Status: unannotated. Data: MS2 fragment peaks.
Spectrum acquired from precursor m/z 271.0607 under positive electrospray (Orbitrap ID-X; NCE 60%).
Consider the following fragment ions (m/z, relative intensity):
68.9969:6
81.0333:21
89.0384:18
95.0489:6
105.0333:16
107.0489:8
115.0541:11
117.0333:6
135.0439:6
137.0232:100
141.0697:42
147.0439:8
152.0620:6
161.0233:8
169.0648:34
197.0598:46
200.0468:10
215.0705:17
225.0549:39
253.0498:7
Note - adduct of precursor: [M+H]+
Which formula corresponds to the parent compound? C15H10O5
What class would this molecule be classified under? Aurone flavonoids
Elucidated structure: O=C1C(=Cc2ccc(O)c(O)c2)Oc2cc(O)ccc21
Compound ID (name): Sulfuretin
Known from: Toxicodendron vernicifluum, Dalbergia odorifera, Astragalus microcephalus, Dipteryx odorata, among others
